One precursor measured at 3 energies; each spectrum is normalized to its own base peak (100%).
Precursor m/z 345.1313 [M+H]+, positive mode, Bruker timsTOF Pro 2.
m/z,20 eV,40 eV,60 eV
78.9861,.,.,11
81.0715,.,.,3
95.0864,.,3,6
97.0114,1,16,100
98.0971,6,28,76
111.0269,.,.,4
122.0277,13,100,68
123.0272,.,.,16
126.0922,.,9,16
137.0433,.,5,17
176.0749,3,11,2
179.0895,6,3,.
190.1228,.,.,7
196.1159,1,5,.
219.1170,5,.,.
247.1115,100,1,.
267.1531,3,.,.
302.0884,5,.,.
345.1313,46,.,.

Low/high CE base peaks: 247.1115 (C10H19N2O3S+) / 97.0114 (C5H5S+).
Q: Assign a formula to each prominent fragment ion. 247.1115 C10H19N2O3S+; 137.0433 C8H9S+; 126.0922 C7H12NO+; 123.0272 C7H7S+; 122.0277 C3H8NO2S+; 98.0971 C6H12N+; 97.0114 C5H5S+; 78.9861 CH3O2S+. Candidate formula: C15H24N2O3S2. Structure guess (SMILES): CN(CC(=O)N1CCCCCC1Cc1cccs1)S(C)(=O)=O.
